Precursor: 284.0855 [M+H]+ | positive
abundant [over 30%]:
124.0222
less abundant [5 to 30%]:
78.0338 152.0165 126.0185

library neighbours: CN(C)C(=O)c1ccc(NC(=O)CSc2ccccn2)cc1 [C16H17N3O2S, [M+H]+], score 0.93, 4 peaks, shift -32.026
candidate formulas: C15H13N3OS (+1.0 ppm), C8H10FN9S (+6.5 ppm), C9H15F2N3O3S (-7.0 ppm), C11H13N3O6 (-7.8 ppm), C9H18ClN3O3S (+8.8 ppm); 34 CHNOPSFCl formulas within 10 ppm
formula: C15H13N3OS
rdbe: 11
smiles: N#CCc1ccc(NC(=O)CSc2ccccn2)cc1
instrument: Bruker timsTOF Pro 2
collision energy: 40 eV
ccs: 170.8
